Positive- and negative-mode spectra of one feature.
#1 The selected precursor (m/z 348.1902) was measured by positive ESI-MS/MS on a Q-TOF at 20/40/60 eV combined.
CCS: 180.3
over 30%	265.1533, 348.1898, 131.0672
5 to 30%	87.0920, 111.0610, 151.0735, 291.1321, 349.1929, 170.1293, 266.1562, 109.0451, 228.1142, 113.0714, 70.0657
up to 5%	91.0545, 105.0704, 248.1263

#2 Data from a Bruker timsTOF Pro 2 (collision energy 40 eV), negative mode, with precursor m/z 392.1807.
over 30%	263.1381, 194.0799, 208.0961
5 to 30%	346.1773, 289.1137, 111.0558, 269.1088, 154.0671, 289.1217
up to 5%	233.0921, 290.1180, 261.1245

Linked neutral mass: 347.1829 from 348.1902 as [M+H]+, 347.1825 from 392.1807 as [M+HCOO]-
Question: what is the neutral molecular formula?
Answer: C16H24F3N3O2
Question: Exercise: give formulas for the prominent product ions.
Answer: from the [M+H]+ precursor, 291.1321 C13H18F3N2O2+, 265.1533 C12H20F3N2O+, 151.0735 C7H10F3+, 131.0672 C7H9F2+, 87.0920 C4H11N2+
Question: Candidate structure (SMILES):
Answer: O=C(NC1CC1)NC1CCN(C(=O)C2CCCC(C(F)(F)F)C2)C1
